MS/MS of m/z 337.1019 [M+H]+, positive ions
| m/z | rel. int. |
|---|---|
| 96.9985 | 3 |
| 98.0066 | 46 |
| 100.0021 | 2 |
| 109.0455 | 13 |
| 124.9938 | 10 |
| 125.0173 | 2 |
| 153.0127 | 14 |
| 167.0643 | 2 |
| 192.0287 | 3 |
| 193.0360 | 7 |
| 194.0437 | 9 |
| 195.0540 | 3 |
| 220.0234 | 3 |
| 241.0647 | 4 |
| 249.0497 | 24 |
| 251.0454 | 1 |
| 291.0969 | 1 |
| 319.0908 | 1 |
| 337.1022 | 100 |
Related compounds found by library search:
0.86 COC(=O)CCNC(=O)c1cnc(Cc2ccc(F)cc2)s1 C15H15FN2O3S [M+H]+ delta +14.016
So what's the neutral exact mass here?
336.0944
Formulas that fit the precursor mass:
C16H17FN2O3S (+0.7 ppm), C8H16ClF3N6O3 (+6.5 ppm), C12H13FN8OS (+8.7 ppm); 91 CHNOPSFCl formulas within 10 ppm
Give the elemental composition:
C16H17FN2O3S
Which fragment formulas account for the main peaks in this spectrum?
249.0497 C12H10FN2OS+; 194.0437 C10H9FNS+; 109.0455 C7H6F+
Groups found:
carboxylic acid, amide, benzene ring, thiazole, aryl fluoride
Please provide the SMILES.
CC(C)(CNC(=O)c1cnc(Cc2ccc(F)cc2)s1)C(=O)O
Instrument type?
Bruker timsTOF Pro 2
CE:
20/40/60 eV combined
CCS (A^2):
183.8
